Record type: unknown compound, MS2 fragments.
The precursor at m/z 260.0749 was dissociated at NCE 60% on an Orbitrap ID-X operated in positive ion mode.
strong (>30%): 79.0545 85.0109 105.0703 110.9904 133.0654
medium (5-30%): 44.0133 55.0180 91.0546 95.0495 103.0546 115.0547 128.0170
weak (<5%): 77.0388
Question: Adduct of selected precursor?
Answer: [M+H]+
Question: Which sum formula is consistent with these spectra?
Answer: C14H13NO2S
Question: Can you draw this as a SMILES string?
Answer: O=C(NC1c2ccccc2CC1O)c1ccsc1
